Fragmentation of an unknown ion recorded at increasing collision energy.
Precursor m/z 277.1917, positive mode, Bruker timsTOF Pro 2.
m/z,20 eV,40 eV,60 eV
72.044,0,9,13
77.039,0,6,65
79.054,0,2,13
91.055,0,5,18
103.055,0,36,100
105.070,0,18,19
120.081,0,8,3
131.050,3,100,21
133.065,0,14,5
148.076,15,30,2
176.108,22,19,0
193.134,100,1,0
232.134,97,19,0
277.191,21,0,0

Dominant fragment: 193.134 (C11H17N2O+) at low energy, 103.055 (C8H7+) at high energy.
- Ion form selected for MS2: [M+H]+
- Which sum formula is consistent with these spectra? C16H24N2O2
- SMILES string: CCC(C)C(=O)NCCc1cccc(C(=O)N(C)C)c1
